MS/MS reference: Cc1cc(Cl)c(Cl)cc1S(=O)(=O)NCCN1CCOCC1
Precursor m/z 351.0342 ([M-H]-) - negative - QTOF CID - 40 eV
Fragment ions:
|M/Z|relative abundance|label|
|-----|-----|-----|
|63.962|6|O2S-|
|64.970|8|HO2S-|
|158.977|56|C7H5Cl2-|
|173.988|40||
|174.972|10||
|175.054|3||
|193.064|3||
|204.929|8|C7H3Cl2OS-|
|222.939|100|C7H5Cl2O2S-|
|237.950|14|C7H6Cl2NO2S-|
|351.034|49|C13H17Cl2N2O3S-|
Ion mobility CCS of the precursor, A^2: 177.5
